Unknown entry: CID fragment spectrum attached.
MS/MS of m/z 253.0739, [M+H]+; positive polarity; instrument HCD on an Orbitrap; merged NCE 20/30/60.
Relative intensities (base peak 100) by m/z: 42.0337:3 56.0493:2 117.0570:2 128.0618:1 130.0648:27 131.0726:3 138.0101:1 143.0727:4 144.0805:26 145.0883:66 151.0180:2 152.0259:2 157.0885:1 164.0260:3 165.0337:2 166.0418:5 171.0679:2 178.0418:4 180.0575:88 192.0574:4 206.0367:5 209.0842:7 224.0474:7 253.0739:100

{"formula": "C12H13ClN2O2", "smiles": "C1CNCCC12OC(=O)Nc1ccc(Cl)cc12"}
